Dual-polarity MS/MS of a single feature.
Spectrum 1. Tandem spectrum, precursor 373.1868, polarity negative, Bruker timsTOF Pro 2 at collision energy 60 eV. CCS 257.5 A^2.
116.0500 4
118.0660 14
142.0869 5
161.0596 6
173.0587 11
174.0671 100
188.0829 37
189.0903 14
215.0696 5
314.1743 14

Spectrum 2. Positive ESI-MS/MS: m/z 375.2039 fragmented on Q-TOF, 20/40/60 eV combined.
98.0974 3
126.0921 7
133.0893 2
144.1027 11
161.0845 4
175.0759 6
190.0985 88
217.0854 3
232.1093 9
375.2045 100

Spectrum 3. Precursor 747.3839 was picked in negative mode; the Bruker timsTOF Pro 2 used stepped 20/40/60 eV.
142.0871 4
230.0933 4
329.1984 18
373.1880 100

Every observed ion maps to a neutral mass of 374.1941 from 373.1868 as [M-H]-, 374.1966 from 375.2039 as [M+H]+, 374.1956 from 747.3839 as [2M-H]-.
Molecular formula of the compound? C19H26N4O4
What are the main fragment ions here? from the [M+H]+ precursor, 232.1093 C12H14N3O2+; 190.0985 C10H12N3O+; 144.1027 C7H14NO2+; 126.0921 C7H12NO+; 98.0974 C6H12N+
What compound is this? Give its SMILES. Cc1nc2c(c(C)c1CCC(=O)N1CCCC(C(=O)O)C1C)c(=O)[nH]n2C
